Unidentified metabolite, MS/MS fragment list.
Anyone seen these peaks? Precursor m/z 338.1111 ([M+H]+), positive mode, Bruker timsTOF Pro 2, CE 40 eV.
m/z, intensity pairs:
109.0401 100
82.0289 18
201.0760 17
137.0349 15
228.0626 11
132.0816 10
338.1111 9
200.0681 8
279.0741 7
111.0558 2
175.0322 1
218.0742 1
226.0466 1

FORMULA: C16H14F3N3O2
SMILES: COc1cc(C(=O)N2CCC(C(F)(F)F)c3ccccc32)ncn1
NAME: 1-(6-methoxypyrimidine-4-carbonyl)-4-(trifluoromethyl)-1,2,3,4-tetrahydroquinoline
